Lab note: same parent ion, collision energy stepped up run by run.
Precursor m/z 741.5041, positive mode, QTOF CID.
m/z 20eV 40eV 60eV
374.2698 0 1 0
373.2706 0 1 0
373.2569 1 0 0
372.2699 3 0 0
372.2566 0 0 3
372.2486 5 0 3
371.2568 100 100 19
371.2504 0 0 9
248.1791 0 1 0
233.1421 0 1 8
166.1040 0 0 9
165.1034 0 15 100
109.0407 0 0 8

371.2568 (C20H31N6O+) dominates at low energy and 165.1034 (C9H13N2O+) at high energy.
Adduct	[2M+H]+
Fragments	371.2568 C20H31N6O+; 165.1034 C9H13N2O+
Formula	C20H30N6O
Smiles	CCC(C)n1ncc(C(=O)N2CCC(N(C)c3ccc(C)nn3)CC2)c1C
